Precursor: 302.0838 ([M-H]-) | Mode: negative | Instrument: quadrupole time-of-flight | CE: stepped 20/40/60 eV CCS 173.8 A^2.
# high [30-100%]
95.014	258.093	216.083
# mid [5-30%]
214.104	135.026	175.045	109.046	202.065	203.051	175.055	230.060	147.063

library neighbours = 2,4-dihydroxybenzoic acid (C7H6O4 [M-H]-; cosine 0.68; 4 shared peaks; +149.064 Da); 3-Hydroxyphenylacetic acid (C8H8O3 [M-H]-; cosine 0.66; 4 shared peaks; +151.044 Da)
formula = C16H14FNO4
fragments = 258.093 C15H13FNO2-, 216.083 C13H11FNO-, 95.014 C5H3O2-
neutral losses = CO2 (carbon dioxide) to 258.093
smiles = O=C(O)c1ccc(C(=O)N(Cc2cccc(F)c2)C2CC2)o1
